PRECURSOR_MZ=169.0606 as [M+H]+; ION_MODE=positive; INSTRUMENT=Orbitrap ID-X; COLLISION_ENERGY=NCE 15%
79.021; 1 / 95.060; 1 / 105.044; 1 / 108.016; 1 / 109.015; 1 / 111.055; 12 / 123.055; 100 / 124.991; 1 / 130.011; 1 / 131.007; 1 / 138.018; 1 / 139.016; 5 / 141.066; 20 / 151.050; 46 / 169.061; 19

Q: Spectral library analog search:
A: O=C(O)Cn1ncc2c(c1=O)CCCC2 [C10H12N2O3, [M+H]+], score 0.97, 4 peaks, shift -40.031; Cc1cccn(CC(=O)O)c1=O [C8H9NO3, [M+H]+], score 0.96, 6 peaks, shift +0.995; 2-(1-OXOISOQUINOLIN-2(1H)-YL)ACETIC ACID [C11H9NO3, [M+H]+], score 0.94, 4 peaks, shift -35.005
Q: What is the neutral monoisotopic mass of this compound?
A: 168.0535
Q: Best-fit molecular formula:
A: C7H8N2O3
Q: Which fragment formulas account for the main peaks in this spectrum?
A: 151.050 C7H7N2O2+, 141.066 C6H9N2O2+, 123.055 C6H7N2O+, 111.055 C5H7N2O+
Q: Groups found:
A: carboxylic acid
Q: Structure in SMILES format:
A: Cc1ccc(=O)n(CC(=O)O)n1
